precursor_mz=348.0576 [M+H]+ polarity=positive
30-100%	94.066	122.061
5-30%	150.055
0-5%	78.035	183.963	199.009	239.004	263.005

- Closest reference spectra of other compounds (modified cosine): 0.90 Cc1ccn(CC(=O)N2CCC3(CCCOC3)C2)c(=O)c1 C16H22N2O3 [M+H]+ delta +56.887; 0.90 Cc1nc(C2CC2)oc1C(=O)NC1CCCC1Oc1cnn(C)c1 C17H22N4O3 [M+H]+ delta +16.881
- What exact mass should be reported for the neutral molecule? 347.0495
- Formula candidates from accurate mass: C12H15FN3O4PS (-0.5 ppm), C16H14ClN3O2S (+2.3 ppm), C11H14N3O8P (-4.4 ppm); 107 CHNOPSFCl formulas within 10 ppm
- Suggest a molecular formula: C16H14ClN3O2S
- Please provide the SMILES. Cc1nc(C2CC2)oc1C(=O)N(C)c1nc2cc(Cl)ccc2s1
- MS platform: Bruker timsTOF Pro 2
- CE: 40 eV
- Collision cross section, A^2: 182.6
